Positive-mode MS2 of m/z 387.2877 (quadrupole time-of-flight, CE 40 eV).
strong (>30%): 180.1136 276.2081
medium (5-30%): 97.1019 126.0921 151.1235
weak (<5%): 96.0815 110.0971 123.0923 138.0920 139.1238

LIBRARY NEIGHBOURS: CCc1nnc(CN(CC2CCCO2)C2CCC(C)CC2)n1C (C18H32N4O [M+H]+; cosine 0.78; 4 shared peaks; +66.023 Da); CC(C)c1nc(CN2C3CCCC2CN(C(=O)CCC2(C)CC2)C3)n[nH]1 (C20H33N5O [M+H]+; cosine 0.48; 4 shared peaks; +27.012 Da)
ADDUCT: [M+H]+
FORMULA: C21H34N6O
PRECURSOR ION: C21H35N6O+
FRAGMENTS: 276.2081 C16H26N3O+; 180.1136 C9H14N3O+; 151.1235 C9H15N2+; 110.0971 C7H12N+; 97.1019 C7H13+
SMILES: CCn1c(C)nnc1CN1CCCC(Cc2nc(C3CCCCCC3)no2)C1
NAME: 3-[(3-cycloheptyl-1,2,4-oxadiazol-5-yl)methyl]-1-[(4-ethyl-5-methyl-4H-1,2,4-triazol-3-yl)methyl]piperidine
